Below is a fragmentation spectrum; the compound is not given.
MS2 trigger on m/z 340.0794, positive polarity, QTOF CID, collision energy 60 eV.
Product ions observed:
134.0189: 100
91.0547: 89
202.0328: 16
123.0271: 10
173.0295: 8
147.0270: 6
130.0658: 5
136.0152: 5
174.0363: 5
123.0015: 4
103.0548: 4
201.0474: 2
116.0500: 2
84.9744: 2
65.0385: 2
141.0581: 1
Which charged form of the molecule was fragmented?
[M+H]+
Molecular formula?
C14H17N3O3S2
Report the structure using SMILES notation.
CS(=O)(=O)NCCNC(=O)c1csc(Cc2ccccc2)n1
